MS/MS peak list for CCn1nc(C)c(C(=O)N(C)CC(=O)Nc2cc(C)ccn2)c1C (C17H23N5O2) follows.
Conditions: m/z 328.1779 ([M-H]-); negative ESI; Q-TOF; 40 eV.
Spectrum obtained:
107.061=100 [C6H7N2-]
148.051=6 [C7H6N3O-]
149.062=20
162.067=10 [C8H8N3O-]
179.166=3
190.063=8 [C9H8N3O2-]
191.070=48 [C9H9N3O2-]
220.109=28 [C11H14N3O2-]
CCS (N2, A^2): 184.5
